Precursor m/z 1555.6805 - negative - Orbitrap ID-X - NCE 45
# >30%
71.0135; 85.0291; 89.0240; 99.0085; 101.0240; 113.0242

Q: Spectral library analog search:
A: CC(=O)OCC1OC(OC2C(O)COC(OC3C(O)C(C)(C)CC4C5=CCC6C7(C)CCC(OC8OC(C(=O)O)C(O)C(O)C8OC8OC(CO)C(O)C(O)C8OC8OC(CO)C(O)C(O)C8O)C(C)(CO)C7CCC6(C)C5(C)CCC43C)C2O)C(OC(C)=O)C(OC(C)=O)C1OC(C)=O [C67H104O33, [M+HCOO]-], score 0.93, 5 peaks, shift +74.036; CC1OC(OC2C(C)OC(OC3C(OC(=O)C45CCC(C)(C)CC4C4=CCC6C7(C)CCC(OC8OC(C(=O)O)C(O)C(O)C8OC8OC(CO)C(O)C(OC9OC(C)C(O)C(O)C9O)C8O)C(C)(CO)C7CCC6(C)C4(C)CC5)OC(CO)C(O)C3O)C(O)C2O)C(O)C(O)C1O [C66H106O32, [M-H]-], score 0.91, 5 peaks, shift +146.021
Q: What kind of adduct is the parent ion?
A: [M-H]-
Q: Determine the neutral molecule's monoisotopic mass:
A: 1556.6882
Q: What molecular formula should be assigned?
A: C71H112O37
Q: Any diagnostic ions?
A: 113.0242 = hexuronic-acid or hexose ring fragment
Q: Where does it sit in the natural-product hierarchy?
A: Terpenoids > Triterpenoids
Q: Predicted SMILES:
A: O1CC(O)C(OC2OC(CO)C(O)C(O)C2O)C(O)C1OC1C(C)OC(OC2C(OC(=O)C34CCC(C)(C)CC3C3=CCC5C6(C)CCC(OC7OC(C(=O)O)C(O)C(O)C7OC7OC(CO)C(O)C(O)C7O)C(C)(C=O)C6CCC5(C)C3(C)CC4O)OC(C)C(OC3OC(C)C(O)C(O)C3O)C2O)C(O)C1O
